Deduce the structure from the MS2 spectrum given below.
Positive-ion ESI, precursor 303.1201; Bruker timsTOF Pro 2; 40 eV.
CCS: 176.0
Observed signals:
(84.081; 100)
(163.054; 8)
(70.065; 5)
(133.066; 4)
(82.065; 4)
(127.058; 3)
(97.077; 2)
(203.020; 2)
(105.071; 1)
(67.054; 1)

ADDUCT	[M+H]+
FORMULA	C13H22N2O2S2
GROUPS	secondary amine, sulfonamide, piperidine, thiophene
SMILES	C1CCNCC1NS(=O)(=O)c1ccc(C(C)(C)C)s1
